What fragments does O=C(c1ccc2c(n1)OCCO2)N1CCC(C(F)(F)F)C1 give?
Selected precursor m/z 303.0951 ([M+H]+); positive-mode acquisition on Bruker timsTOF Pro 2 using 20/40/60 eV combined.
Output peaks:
# major (above 30% of base peak)
136.040 [C7H6NO2+] 164.035 [C8H6NO3+] 303.096 [C13H14F3N2O3+]
# moderate (5-30%)
80.013 [C4H2NO+]
Ion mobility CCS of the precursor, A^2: 160.5
